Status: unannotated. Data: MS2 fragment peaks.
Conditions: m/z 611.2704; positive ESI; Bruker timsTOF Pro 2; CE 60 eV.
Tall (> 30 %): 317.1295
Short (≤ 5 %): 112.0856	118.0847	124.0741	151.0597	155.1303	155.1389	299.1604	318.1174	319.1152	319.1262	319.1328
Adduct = [2M+Na]+
Formula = C15H22N2O2S
Smiles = CSc1ccc(C(C)NC(=O)N2CCC(C)(O)C2)cc1
Name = 3-hydroxy-3-methyl-N-[(1R)-1-[4-(methylsulfanyl)phenyl]ethyl]pyrrolidine-1-carboxamide
